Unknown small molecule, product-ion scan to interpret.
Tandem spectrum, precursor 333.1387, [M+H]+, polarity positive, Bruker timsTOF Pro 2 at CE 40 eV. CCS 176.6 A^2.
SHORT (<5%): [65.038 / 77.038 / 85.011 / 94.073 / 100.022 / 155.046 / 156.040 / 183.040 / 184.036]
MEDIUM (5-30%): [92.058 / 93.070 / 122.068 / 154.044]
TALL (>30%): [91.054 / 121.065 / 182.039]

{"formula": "C16H20N4O2S", "smiles": "COc1ccccc1CN(C)C(=O)CSc1nncn1C1CC1"}
